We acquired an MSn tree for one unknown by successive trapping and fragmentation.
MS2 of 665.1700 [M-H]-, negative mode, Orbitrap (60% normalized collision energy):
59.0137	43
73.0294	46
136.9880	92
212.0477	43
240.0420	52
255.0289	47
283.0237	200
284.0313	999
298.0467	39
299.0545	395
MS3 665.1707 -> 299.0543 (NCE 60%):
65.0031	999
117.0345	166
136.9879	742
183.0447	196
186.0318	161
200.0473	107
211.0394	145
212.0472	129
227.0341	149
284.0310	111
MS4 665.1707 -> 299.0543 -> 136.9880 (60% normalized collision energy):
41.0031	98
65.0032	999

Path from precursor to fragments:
C30H33O17- -(C14H22O11)-> C16H11O6-
Q: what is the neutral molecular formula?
C30H34O17
Can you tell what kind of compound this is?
Flavonoids / Flavonoid glycosides
Biosynthetic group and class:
Shikimates and Phenylpropanoids / Flavonoids
Proposed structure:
COc1ccc(-c2cc(=O)c3c(O)cc(OC4OC(CO)C(O)C(O)C4OC4OC(COC(C)=O)C(O)C(O)C4O)c(O)c3o2)cc1
State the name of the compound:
7-[2-O-(6-O-Acetyl-beta-D-allopyranosyl)-beta-D-glucopyranosyloxy]-5,8-dihydroxy-4'-methoxyflavone
Family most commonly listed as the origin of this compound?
Lamiaceae
